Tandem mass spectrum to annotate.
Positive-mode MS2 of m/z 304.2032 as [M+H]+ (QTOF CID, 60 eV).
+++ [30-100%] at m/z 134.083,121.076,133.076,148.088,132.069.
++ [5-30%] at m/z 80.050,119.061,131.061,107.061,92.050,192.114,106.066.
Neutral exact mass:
303.1947
Which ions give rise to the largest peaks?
148.088 C8H10N3+; 134.083 C8H10N2+; 133.076 C8H9N2+; 132.069 C8H8N2+; 121.076 C7H9N2+
What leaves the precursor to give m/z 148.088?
C9H16O2
Based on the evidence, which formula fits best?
C17H25N3O2
Assigned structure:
O=C(CC1CCCC1)NCc1ccnc(N2CCOCC2)c1
